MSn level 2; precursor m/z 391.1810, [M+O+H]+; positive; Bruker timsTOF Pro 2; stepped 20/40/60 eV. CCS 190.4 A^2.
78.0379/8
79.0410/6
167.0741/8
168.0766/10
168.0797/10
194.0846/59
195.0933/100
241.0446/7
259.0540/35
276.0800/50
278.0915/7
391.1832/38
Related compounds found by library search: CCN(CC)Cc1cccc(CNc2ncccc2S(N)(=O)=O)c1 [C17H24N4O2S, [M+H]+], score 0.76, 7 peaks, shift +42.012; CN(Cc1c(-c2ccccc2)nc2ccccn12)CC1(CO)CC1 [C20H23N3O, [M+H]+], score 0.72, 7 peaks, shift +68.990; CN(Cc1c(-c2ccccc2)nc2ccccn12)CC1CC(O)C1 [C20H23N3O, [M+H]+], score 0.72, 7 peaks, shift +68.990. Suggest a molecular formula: C19H26N4O2S. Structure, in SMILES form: C1CCCN(Cc2ccccc2CNc2ncccc2S(N)(=O)=O)C1C.
